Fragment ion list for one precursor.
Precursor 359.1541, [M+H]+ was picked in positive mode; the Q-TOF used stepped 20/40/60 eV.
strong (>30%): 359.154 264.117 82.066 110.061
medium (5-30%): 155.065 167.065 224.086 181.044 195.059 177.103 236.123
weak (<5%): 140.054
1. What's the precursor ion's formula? C18H23N4O2S+
2. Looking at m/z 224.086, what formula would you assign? C10H14N3OS+
3. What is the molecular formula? C18H22N4O2S
4. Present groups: amide; tertiary amine; pyridine; pyrrolidine; thiazole
5. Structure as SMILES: O=C(CN1CCC(Oc2ccccn2)C1)Nc1nc2c(s1)CCCC2
